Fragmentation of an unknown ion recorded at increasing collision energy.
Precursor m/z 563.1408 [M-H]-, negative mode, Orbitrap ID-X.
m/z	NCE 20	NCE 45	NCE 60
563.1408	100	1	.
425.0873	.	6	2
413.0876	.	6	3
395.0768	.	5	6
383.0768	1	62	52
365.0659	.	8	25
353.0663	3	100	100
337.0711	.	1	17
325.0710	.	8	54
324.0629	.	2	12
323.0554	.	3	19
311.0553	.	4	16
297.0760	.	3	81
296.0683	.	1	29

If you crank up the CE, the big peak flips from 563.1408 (C26H27O14-) to 353.0663 (C19H13O7-).
Question: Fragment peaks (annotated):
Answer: 383.0768 C20H15O8-, 365.0659 C20H13O7-, 353.0663 C19H13O7-, 337.0711 C19H13O6-, 325.0710 C18H13O6-, 324.0629 C18H12O6-, 323.0554 C18H11O6-, 311.0553 C17H11O6-
Question: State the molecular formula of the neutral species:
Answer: C26H28O14
Question: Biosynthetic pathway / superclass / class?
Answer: Shikimates and Phenylpropanoids > Flavonoids > Flavones
Question: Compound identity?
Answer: Vicenin-1
Question: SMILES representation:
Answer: Oc1c(C2OCC(O)C(O)C2O)c(O)c(C2OC(CO)C(O)C(O)C2O)c2oc(-c3ccc(O)cc3)cc(=O)c12
Question: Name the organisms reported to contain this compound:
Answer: Passiflora incarnata, Vicia faba, Vitex polygama, Trigonella foenum-graecum and others
